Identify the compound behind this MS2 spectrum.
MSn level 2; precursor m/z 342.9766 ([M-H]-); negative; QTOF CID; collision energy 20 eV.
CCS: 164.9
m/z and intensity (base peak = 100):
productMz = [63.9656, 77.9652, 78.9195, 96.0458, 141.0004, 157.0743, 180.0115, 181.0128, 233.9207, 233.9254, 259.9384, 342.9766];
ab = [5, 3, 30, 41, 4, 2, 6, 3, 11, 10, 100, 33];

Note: [M-H]- assumed; M = 342.9766 + 1.0073 = 343.9839 Da.
Elemental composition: C12H13BrN2O3S, +2.5 ppm, RDBE 7.
Diagnostic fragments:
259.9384 C8H7BrNO2S-, loss of C4H5NO
180.0115 C8H6NO2S-, loss of C4H6BrNO
141.0004 C6H5O2S-, loss of C6H7BrN2O
96.0458 C5H6NO-, loss of C7H6BrNO2S
78.9195 Br-, loss of C12H12N2O3S; bromide
Structural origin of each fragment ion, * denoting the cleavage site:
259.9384 *CCNS(=O)(=O)c1ccccc1Br
180.0115 *CCNS(=O)(=O)c1ccccc1*
141.0004 *c1ccccc1S(*)(=O)=O
96.0458 *CC(=O)NCC#C
Name: 3-(2-bromobenzenesulfonamido)-N-(prop-2-yn-1-yl)propanamide; Formula: C12H13BrN2O3S; SMILES: C#CCNC(=O)CCNS(=O)(=O)c1ccccc1Br
